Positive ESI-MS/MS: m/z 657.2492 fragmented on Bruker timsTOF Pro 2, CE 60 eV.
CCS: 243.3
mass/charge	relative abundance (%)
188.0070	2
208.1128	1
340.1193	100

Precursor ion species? [2M+Na]+
What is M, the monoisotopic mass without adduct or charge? 317.1297
Molecular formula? C14H23NO5S
Can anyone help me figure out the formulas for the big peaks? 340.1193 C14H23NNaO5S+
What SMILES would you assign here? O=C(O)C(CNC(=O)C1CCCS1(=O)=O)C1CCCCC1
Can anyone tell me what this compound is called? 2-cyclohexyl-3-[(1,1-dioxo-1lambda6-thiolan-2-yl)formamido]propanoic acid
